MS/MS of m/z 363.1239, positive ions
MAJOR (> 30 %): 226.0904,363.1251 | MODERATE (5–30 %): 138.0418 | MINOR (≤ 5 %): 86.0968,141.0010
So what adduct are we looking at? [M+H]+. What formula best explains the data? C15H18N6O3S. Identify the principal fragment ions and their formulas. 226.0904 C11H16NO2S+; 141.0010 C6H5O2S+; 138.0418 C4H4N5O+. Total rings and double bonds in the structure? 10. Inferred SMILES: O=S(=O)(NC(c1nc(-c2nnc[nH]2)no1)C(C)(C)C)c1ccccc1. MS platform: Bruker timsTOF Pro 2. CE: 20 eV. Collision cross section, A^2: 189.1.
